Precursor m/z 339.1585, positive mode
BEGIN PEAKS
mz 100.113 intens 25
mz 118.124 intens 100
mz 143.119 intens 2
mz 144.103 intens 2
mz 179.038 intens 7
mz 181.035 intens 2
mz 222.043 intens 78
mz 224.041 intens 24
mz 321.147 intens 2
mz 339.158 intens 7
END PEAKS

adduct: [M+H]+
formula: C16H23ClN4O2
fragments: 222.043 C10H9ClN3O+, 118.124 C6H16NO+, 100.113 C6H14N+
smiles: CCN(CC(C)(C)O)C(=O)NC(C)c1nc2cc(Cl)ccc2[nH]1
instrument: Bruker timsTOF Pro 2
collision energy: 20 eV
ccs: 184.2
